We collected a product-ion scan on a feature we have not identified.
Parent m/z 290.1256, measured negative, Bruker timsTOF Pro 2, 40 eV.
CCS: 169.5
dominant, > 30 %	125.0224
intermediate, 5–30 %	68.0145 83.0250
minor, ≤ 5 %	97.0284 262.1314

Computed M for [M-H]-: 290.1256 + 1.0073 = 291.1329
Elemental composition C13H17N5O3 (-0.9 ppm, RDBE 8), picked from 18 formulas within 10 ppm.
Taking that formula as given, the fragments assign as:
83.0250 C3H3N2O-, loss of C10H13N3O2
68.0145 C3H2NO-, loss of C10H14N4O2
Likely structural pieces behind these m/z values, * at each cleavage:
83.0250 *Nc1ccon1
68.0145 *c1ccon1
We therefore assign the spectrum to Cc1c(C2OCCC2NC(=O)Nc2ccon2)cnn1C, a compound of formula C13H17N5O3.
Isomeric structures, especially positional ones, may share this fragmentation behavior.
